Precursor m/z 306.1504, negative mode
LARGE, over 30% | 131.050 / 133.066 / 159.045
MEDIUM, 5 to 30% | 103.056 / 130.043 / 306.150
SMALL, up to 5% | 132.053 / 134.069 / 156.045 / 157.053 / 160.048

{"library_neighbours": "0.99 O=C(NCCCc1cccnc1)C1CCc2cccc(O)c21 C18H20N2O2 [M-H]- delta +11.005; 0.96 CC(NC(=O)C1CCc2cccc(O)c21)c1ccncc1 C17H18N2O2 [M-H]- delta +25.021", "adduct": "[M-H]-", "neutral_mass": "307.1572", "candidate_formulas": "C20H21NO2 (+1.5 ppm), C17H22FNO3 (-2.3 ppm), C12H25N3O4S (+3.6 ppm), C12H26ClN5S (-6.7 ppm), C14H26ClNO4 (+8.6 ppm); 23 CHNOPSFCl formulas within 10 ppm", "formula": "C20H21NO2", "groups": "amide; phenol; benzene ring", "smiles": "O=C(NCC1(c2ccccc2)CC1)C1CCc2cccc(O)c21", "instrument": "Bruker timsTOF Pro 2", "collision_energy": "40 eV", "ccs": "174.5"}
